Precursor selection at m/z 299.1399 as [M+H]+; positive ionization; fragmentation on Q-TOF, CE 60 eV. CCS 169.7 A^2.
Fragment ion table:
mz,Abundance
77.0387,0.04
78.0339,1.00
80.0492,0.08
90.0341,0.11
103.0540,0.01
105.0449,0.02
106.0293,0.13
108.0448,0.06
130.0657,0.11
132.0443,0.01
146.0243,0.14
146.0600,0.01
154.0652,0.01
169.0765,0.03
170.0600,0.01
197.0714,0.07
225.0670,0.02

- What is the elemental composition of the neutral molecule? C17H18N2O3
- What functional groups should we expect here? ester, amide, benzene ring, pyridine
- Write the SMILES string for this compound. CCOC(=O)c1ccccc1N(CC)C(=O)c1cccnc1
- What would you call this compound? ethyl 2-(N-ethylpyridine-3-amido)benzoate
